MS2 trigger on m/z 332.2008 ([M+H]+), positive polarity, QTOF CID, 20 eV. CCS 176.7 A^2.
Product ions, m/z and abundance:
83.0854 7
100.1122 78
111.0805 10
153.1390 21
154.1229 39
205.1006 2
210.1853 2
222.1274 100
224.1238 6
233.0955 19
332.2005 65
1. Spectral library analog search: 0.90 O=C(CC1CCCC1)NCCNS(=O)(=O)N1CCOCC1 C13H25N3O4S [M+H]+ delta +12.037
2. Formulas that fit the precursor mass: C13H23F2N7O (+0.9 ppm), C15H29N3O3S (+1.7 ppm), C15H26FN3O4 (+8.4 ppm), C12H25N7O4 (-9.9 ppm); 22 CHNOPSFCl formulas within 10 ppm
3. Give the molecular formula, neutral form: C15H29N3O3S
4. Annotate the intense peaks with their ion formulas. 222.1274 C8H20N3O2S+; 154.1229 C9H16NO+; 100.1122 C6H14N+
5. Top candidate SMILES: CC1CCCN(S(=O)(=O)NCCNC(=O)CC2CCCC2)C1
